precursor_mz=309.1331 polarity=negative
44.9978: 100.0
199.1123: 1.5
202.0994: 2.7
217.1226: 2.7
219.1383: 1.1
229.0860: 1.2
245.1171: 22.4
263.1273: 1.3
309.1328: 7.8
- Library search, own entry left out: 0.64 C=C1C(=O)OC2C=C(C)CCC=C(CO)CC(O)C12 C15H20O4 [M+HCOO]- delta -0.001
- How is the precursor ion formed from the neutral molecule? [M+HCOO]-
- Determine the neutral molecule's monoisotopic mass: 264.1362
- Formula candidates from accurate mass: C16H21FS (+0.4 ppm), C9H21N4O3P (-0.9 ppm), C10H21ClN4O2 (-1.5 ppm), C13H19F3O2 (+4.5 ppm), C15H20O4 (-4.8 ppm); 7 CHNOPSFCl formulas within 5 ppm
- Formula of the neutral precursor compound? C15H20O4
- Identify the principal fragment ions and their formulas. 245.1171 C15H17O3-, 44.9978 CHO2-
- State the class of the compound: Prenol lipids / Terpene lactones
- Groups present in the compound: lactone, ketone, alcohol
- Write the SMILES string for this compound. C1CC(=O)C(C)=C2C3OC(=O)C(C)C3(O)CCC12C
- Instrument: Orbitrap ID-X, MSn scans merged into one pseudo-MS2
- Collision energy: stepped or merged NCE 15/20/40/60
